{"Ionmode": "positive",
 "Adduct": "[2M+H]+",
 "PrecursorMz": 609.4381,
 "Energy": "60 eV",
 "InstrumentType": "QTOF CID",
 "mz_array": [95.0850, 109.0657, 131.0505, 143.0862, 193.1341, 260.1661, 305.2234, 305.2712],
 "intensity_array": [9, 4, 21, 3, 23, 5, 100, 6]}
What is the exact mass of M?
304.2151
Can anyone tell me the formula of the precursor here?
C36H57N4O4+
What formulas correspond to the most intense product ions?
305.2234 C18H29N2O2+; 260.1661 C16H22NO2+; 193.1341 C11H17N2O+; 131.0505 C9H7O+; 109.0657 C7H9O+; 95.0850 C7H11+
Label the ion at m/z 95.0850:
C7H11+
Deduce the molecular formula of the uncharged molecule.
C18H28N2O2
Sum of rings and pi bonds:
6
Structural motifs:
amide, tertiary amine, benzene ring
Structure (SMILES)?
CN(C)CCc1ccc(C(=O)NC2CCOC(C)(C)C2)cc1
